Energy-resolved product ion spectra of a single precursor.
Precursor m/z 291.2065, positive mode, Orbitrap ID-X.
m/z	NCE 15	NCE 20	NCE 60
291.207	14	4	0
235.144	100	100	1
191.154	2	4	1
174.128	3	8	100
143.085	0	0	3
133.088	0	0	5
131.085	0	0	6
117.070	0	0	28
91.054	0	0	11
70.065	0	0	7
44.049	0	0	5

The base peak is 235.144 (C13H19N2O2+) when the collision energy is low and 174.128 (C12H16N+) when it is high.
{"adduct": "[M+H]+", "fragments": "235.144 C13H19N2O2+, 174.128 C12H16N+, 117.070 C9H9+, 91.054 C7H7+", "formula": "C17H26N2O2", "smiles": "CN1CC(NC(=O)OC(C)(C)C)CC(c2ccccc2)C1"}
